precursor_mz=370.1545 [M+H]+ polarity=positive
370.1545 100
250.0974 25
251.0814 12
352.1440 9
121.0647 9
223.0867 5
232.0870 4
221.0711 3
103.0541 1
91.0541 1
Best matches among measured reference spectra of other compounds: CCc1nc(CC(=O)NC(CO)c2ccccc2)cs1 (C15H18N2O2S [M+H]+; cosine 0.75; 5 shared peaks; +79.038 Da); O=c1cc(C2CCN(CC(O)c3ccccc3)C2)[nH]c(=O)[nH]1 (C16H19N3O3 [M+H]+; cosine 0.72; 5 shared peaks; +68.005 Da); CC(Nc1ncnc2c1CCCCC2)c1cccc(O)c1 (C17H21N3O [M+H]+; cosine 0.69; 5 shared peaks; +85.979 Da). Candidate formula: C23H19N3O2. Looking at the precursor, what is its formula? C23H20N3O2+. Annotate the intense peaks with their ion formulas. 352.1440 C23H18N3O+; 251.0814 C15H11N2O2+; 250.0974 C15H12N3O+; 232.0870 C15H10N3+; 223.0867 C14H11N2O+; 221.0711 C14H9N2O+; 121.0647 C8H9O+. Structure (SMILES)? c1ccc(C2COC(c3cccc(C4=NC(c5ccccc5)CO4)n3)=N2)cc1. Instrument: Orbitrap ID-X. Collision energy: 20% (normalized).
